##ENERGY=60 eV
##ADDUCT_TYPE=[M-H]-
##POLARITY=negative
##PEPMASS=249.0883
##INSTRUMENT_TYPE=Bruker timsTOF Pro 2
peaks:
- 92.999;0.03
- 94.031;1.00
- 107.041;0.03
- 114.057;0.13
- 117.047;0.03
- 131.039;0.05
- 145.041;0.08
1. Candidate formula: C12H14N2O4
2. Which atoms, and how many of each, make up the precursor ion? C12H13N2O4-
3. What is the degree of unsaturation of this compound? 7
4. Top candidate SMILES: c1cccn(CC(=O)N2CCCC2C(=O)O)c1=O
